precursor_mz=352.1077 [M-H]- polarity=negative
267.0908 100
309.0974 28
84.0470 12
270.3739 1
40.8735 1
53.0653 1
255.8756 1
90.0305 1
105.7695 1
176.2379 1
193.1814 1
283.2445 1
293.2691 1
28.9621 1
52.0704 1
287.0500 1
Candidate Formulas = C17H16ClN7 (-1.7 ppm), C16H20ClN3O4 (+2.1 ppm), C10H20F4N3O4P (+6.3 ppm), C15H23ClF2NO2P (+7.6 ppm), C11H22F3NO6S (+8.4 ppm); 82 CHNOPSFCl formulas within 10 ppm
Formula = C16H20ClN3O4
Groups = amide; alcohol; benzene ring; pyrrolidine; aryl chloride
Smiles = CC(=O)N1CC(O)CC1C(=O)NC(C)(C(N)=O)c1cccc(Cl)c1
Instrument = Bruker timsTOF Pro 2
Collision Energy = 20/40/60 eV combined
Ccs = 190.6
